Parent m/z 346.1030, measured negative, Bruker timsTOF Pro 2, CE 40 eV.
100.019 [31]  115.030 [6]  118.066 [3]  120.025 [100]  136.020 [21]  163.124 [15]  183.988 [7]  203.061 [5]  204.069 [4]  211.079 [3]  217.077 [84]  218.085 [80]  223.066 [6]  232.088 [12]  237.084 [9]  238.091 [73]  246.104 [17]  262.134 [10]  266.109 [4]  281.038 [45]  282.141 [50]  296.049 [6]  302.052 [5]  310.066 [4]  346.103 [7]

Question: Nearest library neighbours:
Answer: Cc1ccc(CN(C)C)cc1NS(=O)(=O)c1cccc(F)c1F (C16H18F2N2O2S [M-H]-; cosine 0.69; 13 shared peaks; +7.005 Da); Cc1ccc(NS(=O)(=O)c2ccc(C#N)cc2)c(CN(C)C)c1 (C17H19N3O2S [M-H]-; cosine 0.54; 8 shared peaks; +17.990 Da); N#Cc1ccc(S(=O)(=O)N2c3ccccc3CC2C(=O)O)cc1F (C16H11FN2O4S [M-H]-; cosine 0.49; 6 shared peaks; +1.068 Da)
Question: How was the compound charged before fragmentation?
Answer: [M-H]-
Question: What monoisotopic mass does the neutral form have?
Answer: 347.1104
Question: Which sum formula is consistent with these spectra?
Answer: C17H18FN3O2S
Question: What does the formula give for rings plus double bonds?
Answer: 10
Question: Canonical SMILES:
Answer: Cc1ccc(CN(C)C)cc1NS(=O)(=O)c1ccc(C#N)cc1F
Question: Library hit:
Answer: 4-cyano-N-{5-[(dimethylamino)methyl]-2-methylphenyl}-2-fluorobenzene-1-sulfonamide
